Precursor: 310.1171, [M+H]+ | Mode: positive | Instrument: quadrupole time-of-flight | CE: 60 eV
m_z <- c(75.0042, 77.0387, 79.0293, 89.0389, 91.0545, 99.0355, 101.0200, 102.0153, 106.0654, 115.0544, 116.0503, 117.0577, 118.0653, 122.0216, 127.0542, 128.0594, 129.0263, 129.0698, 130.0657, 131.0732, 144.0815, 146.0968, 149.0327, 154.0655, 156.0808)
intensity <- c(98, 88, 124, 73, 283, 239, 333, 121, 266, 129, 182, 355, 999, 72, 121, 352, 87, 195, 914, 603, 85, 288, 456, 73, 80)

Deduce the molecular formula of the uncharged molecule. C15H14F3N3O
Precursor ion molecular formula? C15H15F3N3O+
Give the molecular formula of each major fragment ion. 149.0327 C5H4F3N2+, 131.0732 C9H9N+, 130.0657 C9H8N+, 118.0653 C8H8N+, 117.0577 C8H7N+
Lost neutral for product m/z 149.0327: C10H11NO
Structure, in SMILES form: C(=O)(Cn1ccc(C(F)(F)F)n1)N1c2ccccc2CC1C
